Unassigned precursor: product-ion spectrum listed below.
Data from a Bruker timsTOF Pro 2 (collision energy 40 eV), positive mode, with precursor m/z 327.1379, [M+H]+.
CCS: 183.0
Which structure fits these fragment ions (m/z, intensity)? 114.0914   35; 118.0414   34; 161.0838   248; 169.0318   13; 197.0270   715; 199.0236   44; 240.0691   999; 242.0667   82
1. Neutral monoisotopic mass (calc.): 326.1300
2. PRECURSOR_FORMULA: C15H23N2O4S+
3. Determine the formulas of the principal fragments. 240.0691 C11H14NO3S+, 197.0270 C9H9O3S+, 161.0838 C10H11NO+
4. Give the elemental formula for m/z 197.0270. C9H9O3S+
5. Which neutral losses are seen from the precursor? C4H9NO (morpholine) to 240.0691
6. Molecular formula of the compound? C15H22N2O4S
7. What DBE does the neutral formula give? 6
8. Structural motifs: amide, sulfone, tertiary amine, benzene ring, morpholine
9. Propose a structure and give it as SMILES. C1COCCN1CCNC(=O)c1ccc(C)c(S(C)(=O)=O)c1
